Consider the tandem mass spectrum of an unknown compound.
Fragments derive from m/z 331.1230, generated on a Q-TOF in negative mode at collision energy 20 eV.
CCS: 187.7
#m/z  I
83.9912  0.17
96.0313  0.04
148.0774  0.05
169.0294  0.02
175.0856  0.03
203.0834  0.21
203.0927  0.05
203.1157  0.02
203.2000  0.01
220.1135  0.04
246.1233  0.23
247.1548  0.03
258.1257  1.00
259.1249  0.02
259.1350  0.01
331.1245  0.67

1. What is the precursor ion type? [M-H]-
2. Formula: C16H20N4O2S
3. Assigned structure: CC(NC(=O)NCc1ccc(OCC2CC2)nc1)c1nccs1
4. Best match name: 1-{[6-(cyclopropylmethoxy)pyridin-3-yl]methyl}-3-[(1S)-1-(1,3-thiazol-2-yl)ethyl]urea
